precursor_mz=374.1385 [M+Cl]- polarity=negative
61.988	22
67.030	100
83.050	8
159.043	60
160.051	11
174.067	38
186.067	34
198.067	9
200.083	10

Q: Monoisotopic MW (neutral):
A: 339.1695
Q: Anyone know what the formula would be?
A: C18H21N5O2
Q: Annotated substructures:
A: alcohol, methoxy, benzene ring, imidazole, pyrimidine
Q: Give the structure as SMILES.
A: COc1cccc2c(NC3CC(Cn4ccnc4)CC3O)ncnc12
Q: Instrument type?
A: Orbitrap ID-X
Q: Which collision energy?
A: NCE 60
